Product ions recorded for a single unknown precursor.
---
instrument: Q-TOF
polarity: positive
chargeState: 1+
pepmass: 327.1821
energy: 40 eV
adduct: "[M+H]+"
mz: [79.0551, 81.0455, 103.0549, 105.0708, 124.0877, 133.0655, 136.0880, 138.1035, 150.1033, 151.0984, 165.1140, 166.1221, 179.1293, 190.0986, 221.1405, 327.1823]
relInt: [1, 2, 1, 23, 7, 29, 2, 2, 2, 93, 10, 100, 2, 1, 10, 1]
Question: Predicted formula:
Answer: C18H22N4O2
Question: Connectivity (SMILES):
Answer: CN(Cc1ccnc(N(C)C)n1)C(=O)C1CCc2ccccc2O1
